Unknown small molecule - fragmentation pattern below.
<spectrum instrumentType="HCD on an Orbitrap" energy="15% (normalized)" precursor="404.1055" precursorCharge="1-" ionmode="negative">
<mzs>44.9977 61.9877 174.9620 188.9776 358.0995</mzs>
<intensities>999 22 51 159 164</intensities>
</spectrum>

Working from [M+HCOO]-: M = 404.1055 - 44.9982 = 359.1073 Da.
47 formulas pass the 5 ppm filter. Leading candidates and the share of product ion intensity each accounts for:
C12H25NO7S2 +0.1 ppm, 100%
C10H19F2N5O5S -0.6 ppm, 100%
C15H22ClN3O3S +0.7 ppm, 100%
C13H21N5O3S2 -3.6 ppm, 100%
Same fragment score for C15H22ClN3O3S and C12H25NO7S2; reported formula C15H22ClN3O3S (error +0.7 ppm, RDBE 6).
Assigned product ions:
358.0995 C15H21ClN3O3S-, loss of formic acid from the adduct (CH2O2)
188.9776 C7H6ClO2S-, loss of C9H17N3O3
174.9620 C6H4ClO2S-, loss of C10H19N3O3
Formula C15H22ClN3O3S - structure N1(C(=O)NCCS(=O)(=O)c2ccc(Cl)cc2)CCN(CC)CC1.
